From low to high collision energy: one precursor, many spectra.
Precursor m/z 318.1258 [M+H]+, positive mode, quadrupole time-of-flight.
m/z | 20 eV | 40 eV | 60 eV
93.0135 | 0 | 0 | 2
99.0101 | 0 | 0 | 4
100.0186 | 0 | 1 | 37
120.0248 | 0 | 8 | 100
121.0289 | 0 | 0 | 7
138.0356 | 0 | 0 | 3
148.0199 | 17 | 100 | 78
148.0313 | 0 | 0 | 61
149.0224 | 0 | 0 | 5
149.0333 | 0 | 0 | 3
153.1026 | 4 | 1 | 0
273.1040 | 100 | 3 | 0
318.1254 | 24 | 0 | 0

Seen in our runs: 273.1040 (C15H14FN2O2+) tops the low-energy scan, 120.0248 (C7H3FN+) tops the high-energy scan.
FORMULA	C16H16FN3O3
SMILES	N#Cc1cc(C(=O)N2CC3COCCC3(C(N)=O)C2)ccc1F
